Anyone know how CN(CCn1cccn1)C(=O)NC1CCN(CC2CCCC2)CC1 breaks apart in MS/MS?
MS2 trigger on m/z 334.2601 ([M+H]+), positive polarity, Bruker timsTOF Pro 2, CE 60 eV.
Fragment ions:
82.066(18) (C5H8N+)|83.086(41) (C6H11+)|84.082(100) (C5H10N+)|95.061(13) (C5H7N2+)|98.097(48) (C6H12N+)|127.087(43) (C6H11N2O+)|164.144(7) (C11H18N+)|166.160(32) (C11H20N+)|209.166(50) (C12H21N2O+)
